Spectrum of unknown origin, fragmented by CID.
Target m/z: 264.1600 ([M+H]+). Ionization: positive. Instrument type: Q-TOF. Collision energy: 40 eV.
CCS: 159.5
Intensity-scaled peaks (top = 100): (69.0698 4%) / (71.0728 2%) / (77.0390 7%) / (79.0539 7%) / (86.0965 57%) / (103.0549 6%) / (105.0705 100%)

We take [M+H]+, so the intact neutral weighs 264.1600 - 1.0073 = 263.1527 Da.
Mass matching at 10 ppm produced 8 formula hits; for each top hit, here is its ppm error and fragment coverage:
C15H21NO3 +2.2 ppm, 100%
C13H18FN5 -7.2 ppm, 100%
C8H18FN7O2 +8.1 ppm, 96%
Fragment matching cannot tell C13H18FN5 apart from C15H21NO3; the correct formula is C15H21NO3 (+2.2 ppm, RDBE 6).
Working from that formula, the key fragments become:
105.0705 C8H9+, loss of C7H13NO3
103.0549 C8H7+, loss of C7H15NO3
86.0965 C5H12N+, loss of C10H10O3
79.0539 C6H7+, loss of C9H15NO3
77.0390 C6H5+, loss of C9H17NO3; phenyl
69.0698 C5H9+, loss of C10H13NO3
Substructures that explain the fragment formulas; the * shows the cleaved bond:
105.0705 *Cc1ccccc1C
103.0549 *Cc1ccccc1C
86.0965 *NC(*)C(C)(C)C
79.0539 *c1ccccc1*
The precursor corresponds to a C15H21NO3 species with structure Cc1ccccc1CC(=O)NC(C(=O)O)C(C)(C)C.
